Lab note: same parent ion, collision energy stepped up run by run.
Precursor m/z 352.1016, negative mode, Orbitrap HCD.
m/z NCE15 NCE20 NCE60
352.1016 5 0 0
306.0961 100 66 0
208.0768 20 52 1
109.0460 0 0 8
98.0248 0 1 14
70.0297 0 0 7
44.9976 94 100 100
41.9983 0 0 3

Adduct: [M+HCOO]-
Formula: C16H18FNO2S
Smiles: CC(O)(CNC(=O)Cc1ccc(F)cc1)Cc1ccsc1
Name: 2-(4-fluorophenyl)-N-{2-hydroxy-2-[(thiophen-3-yl)methyl]propyl}acetamide
